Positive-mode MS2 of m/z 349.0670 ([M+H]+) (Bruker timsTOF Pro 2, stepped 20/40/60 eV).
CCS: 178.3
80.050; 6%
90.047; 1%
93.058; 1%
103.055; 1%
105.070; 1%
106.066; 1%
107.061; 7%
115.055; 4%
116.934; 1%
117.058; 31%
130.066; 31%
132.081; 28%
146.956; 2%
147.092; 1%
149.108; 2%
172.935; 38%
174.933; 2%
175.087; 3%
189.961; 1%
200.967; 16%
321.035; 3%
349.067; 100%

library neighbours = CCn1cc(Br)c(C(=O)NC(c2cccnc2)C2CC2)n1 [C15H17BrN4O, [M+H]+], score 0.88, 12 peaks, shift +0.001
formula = C15H17BrN4O
smiles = CCn1ncc(Br)c1C(=O)NC(c1cccnc1)C1CC1
